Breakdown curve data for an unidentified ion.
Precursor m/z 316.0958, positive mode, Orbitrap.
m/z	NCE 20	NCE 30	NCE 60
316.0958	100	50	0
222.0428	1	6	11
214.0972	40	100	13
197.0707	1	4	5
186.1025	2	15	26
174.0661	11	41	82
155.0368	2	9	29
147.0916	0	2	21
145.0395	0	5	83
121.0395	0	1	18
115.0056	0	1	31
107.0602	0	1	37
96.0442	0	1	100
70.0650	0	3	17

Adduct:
[M+H]+
Which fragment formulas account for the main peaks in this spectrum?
214.0972 C12H12N3O+, 186.1025 C11H12N3+, 174.0661 C9H8N3O+, 155.0368 C7H8ClN2+, 145.0395 C8H5N2O+, 115.0056 C4H4ClN2+, 107.0602 C6H7N2+, 70.0650 C4H8N+
Formula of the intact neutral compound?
C15H14ClN5O
Canonical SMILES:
O=c1cc(N2CC(Cn3cc(Cl)cn3)C2)nc2ccccn12
